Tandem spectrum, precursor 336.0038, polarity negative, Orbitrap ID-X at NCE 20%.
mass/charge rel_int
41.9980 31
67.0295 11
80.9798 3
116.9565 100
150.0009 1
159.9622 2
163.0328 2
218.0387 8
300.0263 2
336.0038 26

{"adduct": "[M-H]-", "formula": "C14H12ClN3OS2", "precursor_ion": "C14H11ClN3OS2-", "fragments": "116.9565 C4H2ClS-, 67.0295 C3H3N2-, 41.9980 CNO-", "diagnostic_ions": "41.9980 = cyanate", "smiles": "O=C(NCC(c1cccs1)n1cccn1)c1ccc(Cl)s1"}
